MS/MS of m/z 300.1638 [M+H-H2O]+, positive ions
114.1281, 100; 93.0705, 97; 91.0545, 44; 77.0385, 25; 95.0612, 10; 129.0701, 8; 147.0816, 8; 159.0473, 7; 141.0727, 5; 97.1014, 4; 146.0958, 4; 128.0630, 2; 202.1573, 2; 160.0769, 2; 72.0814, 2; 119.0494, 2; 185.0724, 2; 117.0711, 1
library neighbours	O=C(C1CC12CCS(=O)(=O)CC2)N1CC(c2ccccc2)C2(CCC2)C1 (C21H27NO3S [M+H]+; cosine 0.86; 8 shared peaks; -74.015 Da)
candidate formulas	C11H26F2N3O3P (-2.8 ppm), C15H27NO4S (+3.2 ppm), C10H25F2N5O2S (-8.2 ppm); 21 CHNOPSFCl formulas within 10 ppm
formula	C15H27NO4S
fragments	114.1281 C7H16N+; 93.0705 C7H9+; 91.0545 C7H7+
smiles	C1CC2(CCS1(=O)=O)CC2C(=O)NC(C(C)C)C(C)(C)O
instrument	Bruker timsTOF Pro 2
collision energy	40 eV
ccs	171.8
